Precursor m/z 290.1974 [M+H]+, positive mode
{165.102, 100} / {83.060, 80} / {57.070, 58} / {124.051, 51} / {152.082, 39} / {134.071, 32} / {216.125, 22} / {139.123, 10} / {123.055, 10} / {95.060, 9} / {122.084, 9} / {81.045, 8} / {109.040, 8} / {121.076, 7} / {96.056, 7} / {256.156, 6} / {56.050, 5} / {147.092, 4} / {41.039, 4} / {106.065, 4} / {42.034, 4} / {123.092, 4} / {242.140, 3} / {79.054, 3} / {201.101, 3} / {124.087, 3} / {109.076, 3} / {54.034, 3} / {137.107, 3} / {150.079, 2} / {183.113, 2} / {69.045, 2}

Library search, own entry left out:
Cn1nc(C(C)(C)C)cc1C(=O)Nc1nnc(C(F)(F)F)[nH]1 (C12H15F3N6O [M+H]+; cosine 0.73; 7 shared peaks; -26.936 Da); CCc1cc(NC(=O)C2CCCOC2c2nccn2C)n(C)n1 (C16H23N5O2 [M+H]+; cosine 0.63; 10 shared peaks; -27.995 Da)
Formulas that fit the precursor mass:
C15H23N5O (-0.5 ppm), C15H31NS2 (+1.1 ppm), C10H23F4N5 (+4.0 ppm), C14H27NO5 (+4.2 ppm), C12H24FN5O2 (-4.4 ppm)
What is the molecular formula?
C15H23N5O
Assign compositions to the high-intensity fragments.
216.125 C11H14N5+, 165.102 C9H13N2O+, 152.082 C7H10N3O+, 139.123 C8H15N2+, 134.071 C7H8N3+, 124.051 C5H6N3O+, 83.060 C4H7N2+, 57.070 C4H9+
Marker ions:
57.070 = butyl cation
Moieties:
amide, pyrazole
Deduced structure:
CCc1[nH]nc(NC(=O)c2cc(C(C)(C)C)nn2C)c1C
Instrument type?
Orbitrap ID-X
Which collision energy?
NCE 60
